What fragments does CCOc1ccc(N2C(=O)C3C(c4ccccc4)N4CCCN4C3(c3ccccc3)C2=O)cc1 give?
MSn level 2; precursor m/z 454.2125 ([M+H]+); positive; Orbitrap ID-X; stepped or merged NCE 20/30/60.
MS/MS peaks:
115.0542 390 C9H7+
116.0495 63 C8H6N+
131.0491 57 C9H7O+
133.0760 420 C8H9N2+
143.0492 47 C10H7O+
161.1073 999 C10H13N2+
306.1126 200 C19H16NO3+
384.1593 201 C25H22NO3+
